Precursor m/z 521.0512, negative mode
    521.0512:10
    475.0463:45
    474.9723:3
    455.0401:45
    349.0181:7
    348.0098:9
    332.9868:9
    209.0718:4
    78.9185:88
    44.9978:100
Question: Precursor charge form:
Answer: [M+HCOO]-
Question: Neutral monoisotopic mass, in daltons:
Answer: 476.0547
Question: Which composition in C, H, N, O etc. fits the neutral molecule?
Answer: C22H19BrF2N2O3
Question: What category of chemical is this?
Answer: Benzenoids > Benzene and substituted derivatives > Benzoic acids and derivatives
Question: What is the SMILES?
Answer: CNC(=O)c1ccc(C)c(-n2c(C)cc(OCc3ccc(F)cc3F)c(Br)c2=O)c1
Question: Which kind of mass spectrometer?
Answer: Orbitrap ID-X
Question: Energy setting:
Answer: NCE 15/20/60 merged
